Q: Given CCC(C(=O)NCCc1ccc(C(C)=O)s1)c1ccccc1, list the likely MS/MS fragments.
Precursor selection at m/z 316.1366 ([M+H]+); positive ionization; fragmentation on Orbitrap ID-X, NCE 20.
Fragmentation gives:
91.0542/0.04 C7H7+;
119.0855/0.25 C9H11+;
128.0528/0.07 C6H10NS+;
141.0367/0.05 C7H9OS+;
153.0367/1.00 C8H9OS+;
164.1070/0.73 C10H14NO+;
170.0635/0.13 C8H12NOS+;
274.1261/0.15 C16H20NOS+;
316.1364/0.04 C18H22NO2S+
